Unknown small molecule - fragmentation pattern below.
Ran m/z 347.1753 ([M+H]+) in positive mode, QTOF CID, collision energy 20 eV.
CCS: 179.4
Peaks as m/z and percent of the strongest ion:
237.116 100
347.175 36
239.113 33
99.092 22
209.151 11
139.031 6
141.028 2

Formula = C17H23ClN6
Smiles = CC(c1ccccc1Cl)N1CCN(Cc2nnnn2C2CC2)CC1
